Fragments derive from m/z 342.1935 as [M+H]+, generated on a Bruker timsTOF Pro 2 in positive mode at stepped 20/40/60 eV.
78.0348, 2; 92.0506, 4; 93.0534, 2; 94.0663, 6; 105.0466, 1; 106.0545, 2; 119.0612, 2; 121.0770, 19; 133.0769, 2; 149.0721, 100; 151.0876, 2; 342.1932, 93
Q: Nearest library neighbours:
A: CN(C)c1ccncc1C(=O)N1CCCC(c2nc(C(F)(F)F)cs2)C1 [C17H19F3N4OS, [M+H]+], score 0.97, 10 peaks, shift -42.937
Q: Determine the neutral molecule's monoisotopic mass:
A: 341.1852
Q: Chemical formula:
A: C18H23N5O2
Q: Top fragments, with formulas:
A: 149.0721 C8H9N2O+; 121.0770 C7H9N2+; 92.0506 C6H6N+
Q: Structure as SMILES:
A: Cc1nnc(C23CCCC2CN(C(=O)c2cnccc2N(C)C)C3)o1
